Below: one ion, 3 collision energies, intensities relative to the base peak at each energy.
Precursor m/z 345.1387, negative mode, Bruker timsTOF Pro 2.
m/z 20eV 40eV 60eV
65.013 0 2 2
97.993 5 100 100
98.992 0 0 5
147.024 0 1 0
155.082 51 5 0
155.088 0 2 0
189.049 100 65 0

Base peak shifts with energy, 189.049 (C10H9N2S-) first, then 97.993 (C3H2N2S-) at the top of the ramp.
1. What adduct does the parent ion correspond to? [M-H]-
2. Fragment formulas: 189.049 C10H9N2S-; 155.082 C7H11N2O2-; 97.993 C3H2N2S-
3. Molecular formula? C17H22N4O2S
4. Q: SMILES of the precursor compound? CNC(=O)C(C)(C)CNC(=O)Nc1nc(Cc2ccccc2)cs1
